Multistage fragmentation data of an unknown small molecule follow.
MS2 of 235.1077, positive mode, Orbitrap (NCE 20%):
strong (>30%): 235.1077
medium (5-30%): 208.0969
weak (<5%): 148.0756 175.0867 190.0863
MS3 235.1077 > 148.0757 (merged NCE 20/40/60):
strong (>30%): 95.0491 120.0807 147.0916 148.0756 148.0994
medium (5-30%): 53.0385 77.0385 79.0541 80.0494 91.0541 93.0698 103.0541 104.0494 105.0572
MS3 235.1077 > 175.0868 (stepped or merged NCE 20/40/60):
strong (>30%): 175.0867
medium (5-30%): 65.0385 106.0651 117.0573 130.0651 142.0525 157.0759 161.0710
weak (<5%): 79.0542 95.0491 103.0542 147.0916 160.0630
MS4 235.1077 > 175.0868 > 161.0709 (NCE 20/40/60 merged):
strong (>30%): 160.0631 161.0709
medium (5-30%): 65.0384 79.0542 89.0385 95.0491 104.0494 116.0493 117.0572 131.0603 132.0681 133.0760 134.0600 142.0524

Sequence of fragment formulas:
C12H15N2O3+ -(C2H4O2)-> C10H11N2O+ -(CH2)-> C9H9N2O+
1. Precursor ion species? [M+H]+
2. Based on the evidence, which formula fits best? C12H14N2O3
3. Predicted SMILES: Cc1nc2onc(C)c2c(C)c1CCC(=O)O
4. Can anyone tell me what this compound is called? 3-{trimethyl-[1,2]oxazolo[5,4-b]pyridin-5-yl}propanoic acid
